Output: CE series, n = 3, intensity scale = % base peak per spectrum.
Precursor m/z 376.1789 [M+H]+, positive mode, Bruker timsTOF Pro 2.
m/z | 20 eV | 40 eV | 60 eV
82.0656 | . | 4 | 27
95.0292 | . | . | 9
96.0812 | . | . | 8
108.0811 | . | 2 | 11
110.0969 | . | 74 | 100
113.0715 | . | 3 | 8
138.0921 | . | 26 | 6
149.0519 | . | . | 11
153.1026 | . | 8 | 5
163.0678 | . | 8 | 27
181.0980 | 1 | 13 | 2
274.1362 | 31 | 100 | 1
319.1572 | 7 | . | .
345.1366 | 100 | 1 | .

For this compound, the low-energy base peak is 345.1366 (C17H18FN4O3+) and the high-energy base peak is 110.0969 (C7H12N+).
Question: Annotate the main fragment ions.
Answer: 345.1366 C17H18FN4O3+, 274.1362 C15H17FN3O+, 163.0678 C9H8FN2+, 149.0519 C8H6FN2+, 110.0969 C7H12N+, 108.0811 C7H10N+, 82.0656 C5H8N+
Question: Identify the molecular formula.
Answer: C18H22FN5O3
Question: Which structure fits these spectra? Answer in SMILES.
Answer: CNC(=O)NC(=O)C(C)N1CCCC(c2nc(-c3cccc(F)c3)no2)C1
